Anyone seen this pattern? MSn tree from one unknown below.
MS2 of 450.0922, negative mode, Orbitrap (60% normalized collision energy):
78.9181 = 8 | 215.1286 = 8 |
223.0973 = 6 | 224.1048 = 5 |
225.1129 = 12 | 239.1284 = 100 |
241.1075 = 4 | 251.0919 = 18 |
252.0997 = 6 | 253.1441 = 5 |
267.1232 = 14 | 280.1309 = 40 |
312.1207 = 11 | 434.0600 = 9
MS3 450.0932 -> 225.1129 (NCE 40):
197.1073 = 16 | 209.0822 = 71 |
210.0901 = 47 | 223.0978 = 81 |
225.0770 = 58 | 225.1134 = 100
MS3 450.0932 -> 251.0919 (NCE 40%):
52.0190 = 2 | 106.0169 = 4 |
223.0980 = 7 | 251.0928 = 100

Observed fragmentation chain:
C22H21BrN5O- -(C9H8BrNO)-> C13H13N4-
C22H21BrN5O- -(C8H10BrN)-> C14H11N4O-
Adduct	[M-H]-
Formula	C22H22BrN5O
Smiles	CC(C)(C)c1ccc(-c2nc3nc(CNc4ccc(Br)cc4)cc(=O)n3[nH]2)cc1
Name	5-{[(4-BROMOPHENYL)AMINO]METHYL}-2-(4-TERT-BUTYLPHENYL)-4H,7H-[1,2,4]TRIAZOLO[1,5-A]PYRIMIDIN-7-ONE
